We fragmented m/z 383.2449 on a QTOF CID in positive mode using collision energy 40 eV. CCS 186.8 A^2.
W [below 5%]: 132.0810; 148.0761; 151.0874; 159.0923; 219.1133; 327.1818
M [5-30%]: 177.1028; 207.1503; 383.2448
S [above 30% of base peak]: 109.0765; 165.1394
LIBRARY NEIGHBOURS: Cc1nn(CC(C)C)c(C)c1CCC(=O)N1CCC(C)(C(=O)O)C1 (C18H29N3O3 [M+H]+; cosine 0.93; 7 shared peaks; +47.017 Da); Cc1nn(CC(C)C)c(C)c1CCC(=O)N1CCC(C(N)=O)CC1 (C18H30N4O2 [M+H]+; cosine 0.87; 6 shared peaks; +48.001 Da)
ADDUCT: [M+H]+
NEUTRAL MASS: 382.2369
FORMULA: C22H30N4O2
FRAGMENTS: 177.1028 C10H13N2O+, 165.1394 C10H17N2+, 109.0765 C6H9N2+
SMILES: Cc1cccc2c1C(=O)NCCN2C(=O)CCc1c(C)nn(CC(C)C)c1C
